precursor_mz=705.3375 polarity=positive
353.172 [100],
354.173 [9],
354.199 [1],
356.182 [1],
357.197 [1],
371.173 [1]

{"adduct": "[2M+H]+", "formula": "C18H20N6O2", "fragments": "353.172 C18H21N6O2+", "rdbe": "12", "instrument": "Bruker timsTOF Pro 2", "collision_energy": "20 eV", "ccs": "269.9"}
